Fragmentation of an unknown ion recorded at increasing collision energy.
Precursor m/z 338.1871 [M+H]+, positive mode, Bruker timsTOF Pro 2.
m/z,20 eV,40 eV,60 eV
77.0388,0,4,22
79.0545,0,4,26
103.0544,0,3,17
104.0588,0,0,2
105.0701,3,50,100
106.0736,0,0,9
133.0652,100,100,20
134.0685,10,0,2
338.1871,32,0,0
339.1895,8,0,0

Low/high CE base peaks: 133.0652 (C9H9O+) / 105.0701 (C8H9+).
formula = C20H23N3O2
smiles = Cc1cccc(C(=O)N2CCC(C(=O)Nc3cccnc3)CC2)c1C
